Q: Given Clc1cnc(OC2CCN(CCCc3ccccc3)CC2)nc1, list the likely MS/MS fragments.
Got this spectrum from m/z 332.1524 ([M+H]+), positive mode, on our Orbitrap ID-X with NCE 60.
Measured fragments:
abundant (above 30% of base peak) | 44.0494 [C2H6N+] 91.0540 [C7H7+] 98.0963 [C6H12N+]
less abundant (5-30%) | 55.0541 [C4H7+] 70.0649 [C4H8N+] 84.0806 [C5H10N+] 135.0436 148.0861 [C8H10N3+] 148.1120 [C10H14N+] 202.1592 [C14H20N+]
low abundance (below 5%) | 56.0492 [C3H6N+] 96.0803 [C6H10N+] 131.0002 [C4H4ClN2O+] 191.0632
